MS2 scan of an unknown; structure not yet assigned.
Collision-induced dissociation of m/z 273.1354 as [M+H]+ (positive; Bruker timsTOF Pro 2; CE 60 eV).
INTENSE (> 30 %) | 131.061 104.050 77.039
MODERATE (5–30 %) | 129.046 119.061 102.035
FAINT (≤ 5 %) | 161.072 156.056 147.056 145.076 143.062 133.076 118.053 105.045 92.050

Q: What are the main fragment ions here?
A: 131.061 C8H7N2+; 119.061 C7H7N2+; 77.039 C6H5+
Q: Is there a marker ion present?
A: 77.039 = phenyl
Q: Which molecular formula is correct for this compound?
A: C14H16N4O2
Q: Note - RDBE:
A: 9
Q: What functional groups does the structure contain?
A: alcohol; benzene ring; imidazole
Q: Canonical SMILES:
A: c1(Cn2c(CO)nc3ccccc32)nc(C(C)C)no1
